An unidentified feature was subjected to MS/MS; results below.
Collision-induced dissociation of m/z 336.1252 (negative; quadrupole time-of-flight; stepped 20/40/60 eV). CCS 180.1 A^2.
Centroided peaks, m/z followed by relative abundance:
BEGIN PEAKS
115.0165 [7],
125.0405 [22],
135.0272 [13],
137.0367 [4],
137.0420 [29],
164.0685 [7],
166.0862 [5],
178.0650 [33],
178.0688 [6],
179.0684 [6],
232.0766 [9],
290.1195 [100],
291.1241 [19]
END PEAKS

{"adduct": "[M+HCOO]-", "formula": "C16H18FNO3", "rdbe": "8", "smiles": "CC(NC(=O)C1CC(C)(O)C1)c1cc2cc(F)ccc2o1"}
